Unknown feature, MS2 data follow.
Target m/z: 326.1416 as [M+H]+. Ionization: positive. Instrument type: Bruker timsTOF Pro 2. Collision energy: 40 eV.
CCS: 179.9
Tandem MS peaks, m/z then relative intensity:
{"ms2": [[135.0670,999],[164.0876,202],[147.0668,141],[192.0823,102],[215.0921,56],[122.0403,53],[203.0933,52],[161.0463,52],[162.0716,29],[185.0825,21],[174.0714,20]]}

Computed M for [M+H]+: 326.1416 - 1.0073 = 325.1343
Entry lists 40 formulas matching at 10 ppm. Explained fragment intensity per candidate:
C17H16FN5O +1.3 ppm, 97%
C14H17F2N5O2 -2.2 ppm, 97%
C12H16F5N5 +5.3 ppm, 76%
C12H19N7O2S +6.9 ppm, 94%
C14H20FN5OS -9.0 ppm, 97%
Fragment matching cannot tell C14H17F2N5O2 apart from C17H16FN5O; the correct formula is C17H16FN5O (+1.3 ppm, RDBE 12).
Main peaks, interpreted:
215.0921 C11H11N4O+, loss of C6H6FN
192.0823 C11H11FNO+, loss of C6H6N4
164.0876 C10H11FN+, loss of C7H6N4O
147.0668 C7H7N4+, loss of C10H10FNO
135.0670 C6H7N4+, loss of C11H10FNO
Explained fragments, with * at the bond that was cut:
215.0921 *CCC(C*)C(=O)Nc1nc2cnccc2[nH]1
192.0823 *C(=O)C1CCN(c2ccccc2F)C1
164.0876 *C1CCN(c2ccccc2F)C1
135.0670 *Nc1nc2cnccc2[nH]1
Match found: C17H16FN5O / O=C(Nc1nc2cnccc2[nH]1)C1CCN(c2ccccc2F)C1
